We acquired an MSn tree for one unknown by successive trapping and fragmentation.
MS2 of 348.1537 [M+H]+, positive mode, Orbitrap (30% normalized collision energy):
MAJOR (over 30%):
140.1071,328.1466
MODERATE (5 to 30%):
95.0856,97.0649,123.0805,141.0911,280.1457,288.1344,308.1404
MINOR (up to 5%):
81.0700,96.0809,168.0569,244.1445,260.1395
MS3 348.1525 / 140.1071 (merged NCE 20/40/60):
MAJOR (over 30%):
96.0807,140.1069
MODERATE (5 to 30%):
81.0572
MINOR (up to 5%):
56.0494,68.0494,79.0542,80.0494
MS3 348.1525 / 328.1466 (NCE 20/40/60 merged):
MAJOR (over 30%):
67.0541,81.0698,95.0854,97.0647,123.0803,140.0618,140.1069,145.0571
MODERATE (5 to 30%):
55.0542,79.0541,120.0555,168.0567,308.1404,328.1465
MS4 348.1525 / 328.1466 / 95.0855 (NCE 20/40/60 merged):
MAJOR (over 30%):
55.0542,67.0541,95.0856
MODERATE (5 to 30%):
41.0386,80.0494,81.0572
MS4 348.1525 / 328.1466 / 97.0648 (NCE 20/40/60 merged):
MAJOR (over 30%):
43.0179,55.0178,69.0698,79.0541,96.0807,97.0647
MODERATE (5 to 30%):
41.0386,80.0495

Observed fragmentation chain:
C15H21F3N3O3+, minus C7H7F3N2O2 gives C8H14NO+
C15H21F3N3O3+, minus FH gives C15H20F2N3O3+, minus C8H9F2N3O3 gives C7H11+
C15H21F3N3O3+, minus FH gives C15H20F2N3O3+, minus C9H11F2N3O2 gives C6H9O+
{"formula": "C15H20F3N3O3", "smiles": "Cn1cc(CC(=O)N2CCCC(CCC(=O)O)C2)c(C(F)(F)F)n1"}
